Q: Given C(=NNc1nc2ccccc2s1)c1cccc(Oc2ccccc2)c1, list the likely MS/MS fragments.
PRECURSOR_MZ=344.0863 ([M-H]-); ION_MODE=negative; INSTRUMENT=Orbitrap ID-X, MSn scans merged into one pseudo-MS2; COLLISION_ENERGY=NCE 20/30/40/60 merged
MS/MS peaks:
57.9752 = 0.040
134.0063 = 0.070 "C7H4NS-"
148.0093 = 1.000 "C7H4N2S-"
149.0170 = 0.119 "C7H5N2S-"
344.0841 = 0.184 "C20H14N3OS-"
